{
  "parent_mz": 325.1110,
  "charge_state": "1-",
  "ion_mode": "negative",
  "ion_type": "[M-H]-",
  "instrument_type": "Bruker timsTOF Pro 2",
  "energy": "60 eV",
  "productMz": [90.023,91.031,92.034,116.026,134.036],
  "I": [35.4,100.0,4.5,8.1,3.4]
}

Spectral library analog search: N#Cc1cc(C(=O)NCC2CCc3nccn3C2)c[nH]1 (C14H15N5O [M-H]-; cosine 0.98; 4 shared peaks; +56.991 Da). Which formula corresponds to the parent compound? C17H15FN4O2. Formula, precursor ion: C17H14FN4O2-. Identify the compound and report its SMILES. N#Cc1c[nH]c(C(=O)NC2CCN(Cc3ccc(F)cc3)C2=O)c1.
